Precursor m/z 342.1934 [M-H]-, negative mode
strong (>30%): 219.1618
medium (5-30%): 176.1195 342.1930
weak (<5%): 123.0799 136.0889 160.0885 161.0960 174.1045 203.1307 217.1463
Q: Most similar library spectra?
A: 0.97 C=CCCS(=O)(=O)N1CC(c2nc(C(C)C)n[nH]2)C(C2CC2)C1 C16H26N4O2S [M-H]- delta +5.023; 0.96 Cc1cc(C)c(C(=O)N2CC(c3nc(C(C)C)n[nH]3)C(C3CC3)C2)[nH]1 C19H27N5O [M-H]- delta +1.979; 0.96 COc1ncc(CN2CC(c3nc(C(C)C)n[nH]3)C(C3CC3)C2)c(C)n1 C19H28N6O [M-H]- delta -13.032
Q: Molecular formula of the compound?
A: C18H25N5O2
Q: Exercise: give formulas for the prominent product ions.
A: 219.1618 C12H19N4-, 176.1195 C10H14N3-, 160.0885 C9H10N3-
Q: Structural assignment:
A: Cc1cc(CC(=O)N2CC(c3nc(C(C)C)n[nH]3)C(C3CC3)C2)no1
Q: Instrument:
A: Bruker timsTOF Pro 2
Q: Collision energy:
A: 20/40/60 eV combined
Q: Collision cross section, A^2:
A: 196.9
